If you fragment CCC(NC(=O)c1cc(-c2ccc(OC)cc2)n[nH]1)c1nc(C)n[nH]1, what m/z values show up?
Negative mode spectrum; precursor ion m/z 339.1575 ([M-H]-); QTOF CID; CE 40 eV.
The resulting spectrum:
216.078   40 C11H10N3O2-
201.054   61 C8H5N6O-
173.072   21 C10H9N2O-
158.049   100
139.098   3 C6H11N4-
122.072   36 C6H8N3-
118.029   2
CCS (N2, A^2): 192.9
